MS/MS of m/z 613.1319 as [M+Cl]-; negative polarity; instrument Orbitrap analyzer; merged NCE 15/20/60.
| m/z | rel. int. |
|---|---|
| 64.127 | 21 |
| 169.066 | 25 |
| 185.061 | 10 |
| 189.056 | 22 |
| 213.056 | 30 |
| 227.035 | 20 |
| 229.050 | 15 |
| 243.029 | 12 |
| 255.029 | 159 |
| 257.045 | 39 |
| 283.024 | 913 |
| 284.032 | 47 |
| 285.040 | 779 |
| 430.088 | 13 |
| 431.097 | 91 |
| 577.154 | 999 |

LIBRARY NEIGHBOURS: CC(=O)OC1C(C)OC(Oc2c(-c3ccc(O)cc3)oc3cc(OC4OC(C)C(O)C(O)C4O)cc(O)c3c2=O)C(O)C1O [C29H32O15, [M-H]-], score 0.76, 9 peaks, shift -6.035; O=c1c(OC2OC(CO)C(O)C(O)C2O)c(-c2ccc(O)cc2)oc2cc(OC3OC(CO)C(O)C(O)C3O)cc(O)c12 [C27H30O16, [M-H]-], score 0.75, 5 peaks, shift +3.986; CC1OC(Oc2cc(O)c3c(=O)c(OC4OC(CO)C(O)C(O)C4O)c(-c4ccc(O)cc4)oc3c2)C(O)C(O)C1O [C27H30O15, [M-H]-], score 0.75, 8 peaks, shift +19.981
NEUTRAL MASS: 578.1636
CANDIDATE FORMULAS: C24H27F5N4O5S (+0.5 ppm), C27H30O14 (-1.8 ppm), C19H37ClF2O13S (+2.3 ppm), C31H31Cl2F3O3 (+3.9 ppm), C24H39Cl2F2O5PS (+4.2 ppm); 397 CHNOPSFCl formulas within 5 ppm
FORMULA: C27H30O14
FRAGMENTS: 577.154 C27H29O14-; 285.040 C15H9O6-; 284.032 C15H8O6-; 283.024 C15H7O6-; 255.029 C14H7O5-
CLASS: Phenylpropanoids and polyketides > Flavonoids > Flavonoid glycosides
NP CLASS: Shikimates and Phenylpropanoids > Flavonoids > Flavonols
GROUPS: phenol, alcohol, glycoside, benzene ring
NAME: Kaempferitrin
SMILES: CC1OC(Oc2cc(O)c3c(=O)c(OC4OC(C)C(O)C(O)C4O)c(-c4ccc(O)cc4)oc3c2)C(O)C(O)C1O
REPORTED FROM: Arabidopsis thaliana, Chenopodiastrum murale, Justicia spicigera, Humulus lupulus and 33 more
